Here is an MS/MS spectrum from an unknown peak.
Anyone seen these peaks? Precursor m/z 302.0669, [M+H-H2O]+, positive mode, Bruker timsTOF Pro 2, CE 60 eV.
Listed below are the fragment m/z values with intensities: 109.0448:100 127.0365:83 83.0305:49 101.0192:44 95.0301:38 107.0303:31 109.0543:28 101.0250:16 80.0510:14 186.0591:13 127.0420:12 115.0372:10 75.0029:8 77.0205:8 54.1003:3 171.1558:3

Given [M+H-H2O]+, one obtains M = 302.0669 + 17.0033 = 319.0702 Da.
Taking C13H15F2NO4S from the 66 candidates at 10 ppm (+3.8 ppm error, RDBE 6).
Fragment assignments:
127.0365 C7H5F2+, loss of C6H9NO3S
109.0448 C7H6F+, loss of C6H8FNO3S; fluorobenzyl
Substructures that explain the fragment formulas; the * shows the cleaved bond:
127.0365 *c1ccc(C)c(F)c1F
We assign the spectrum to rac-(1R,3S)-3-(2,3-difluoro-4-methylbenzenesulfonamido)cyclopentane-1-carboxylic acid, formula C13H15F2NO4S, SMILES Cc1ccc(S(=O)(=O)NC2CCC(C(=O)O)C2)c(F)c1F.
